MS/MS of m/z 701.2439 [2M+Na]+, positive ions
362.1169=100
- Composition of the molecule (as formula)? C20H18FNO3
- Instrument: Bruker timsTOF Pro 2
- Energy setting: 40 eV
- CCS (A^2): 263.0
